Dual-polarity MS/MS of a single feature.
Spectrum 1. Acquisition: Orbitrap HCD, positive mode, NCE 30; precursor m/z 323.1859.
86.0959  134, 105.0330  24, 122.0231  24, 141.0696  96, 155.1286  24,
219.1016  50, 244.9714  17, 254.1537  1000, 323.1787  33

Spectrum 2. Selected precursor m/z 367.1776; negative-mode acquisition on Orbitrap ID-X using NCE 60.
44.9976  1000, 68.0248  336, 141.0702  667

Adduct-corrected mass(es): 322.1786 from 323.1859 as [M+H]+; 322.1794 from 367.1776 as [M+HCOO]-.
Question: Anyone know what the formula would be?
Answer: C19H22N4O
Question: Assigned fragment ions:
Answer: from the [M+HCOO]- precursor, 68.0248 C2H2N3-
Question: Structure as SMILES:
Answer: CC(C)C(Cn1ccnn1)NC(=O)Cc1cccc2ccccc12
